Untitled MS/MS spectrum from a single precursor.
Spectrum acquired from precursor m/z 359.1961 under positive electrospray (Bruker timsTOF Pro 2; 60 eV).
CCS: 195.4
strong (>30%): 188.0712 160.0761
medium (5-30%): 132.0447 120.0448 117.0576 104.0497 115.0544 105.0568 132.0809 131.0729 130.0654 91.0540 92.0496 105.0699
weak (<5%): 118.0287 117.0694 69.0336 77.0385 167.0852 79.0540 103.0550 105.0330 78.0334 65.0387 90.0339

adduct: [M+H]+
formula: C20H26N2O4
rdbe: 9
smiles: CC1CC(C)CN(C(=O)COC(=O)c2ccc(N3CCCC3=O)cc2)C1
